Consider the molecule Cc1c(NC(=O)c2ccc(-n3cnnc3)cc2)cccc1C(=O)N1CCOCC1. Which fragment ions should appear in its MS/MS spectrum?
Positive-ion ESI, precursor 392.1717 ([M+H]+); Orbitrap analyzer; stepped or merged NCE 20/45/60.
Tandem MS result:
70.0285   165 / 79.0540   89 /
95.0490   45 / 104.0493   114 /
107.0489   69 / 114.0549   71 /
132.0442   64 / 134.0599   42 /
145.0395   368 / 145.0632   61 /
146.0711   206 / 160.0391   462 /
172.0505   1000 / 183.0915   38 /
250.0976   81 / 277.1086   162 /
278.0927   107 / 287.0930   46 /
305.1034   573 / 392.1714   462
